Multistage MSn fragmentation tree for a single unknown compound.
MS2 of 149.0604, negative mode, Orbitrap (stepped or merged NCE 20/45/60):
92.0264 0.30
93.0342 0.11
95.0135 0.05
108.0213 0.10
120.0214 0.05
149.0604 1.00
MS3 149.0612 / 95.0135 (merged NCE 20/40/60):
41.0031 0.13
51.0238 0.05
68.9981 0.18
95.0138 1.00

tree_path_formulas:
C9H9O2-, minus C4H6 gives C5H3O2-
Precursor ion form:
[M-H]-
Give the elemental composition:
C9H10O2
Putative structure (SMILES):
CCC(=O)c1ccc(O)cc1
Identify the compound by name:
4'-Hydroxypropiophenone
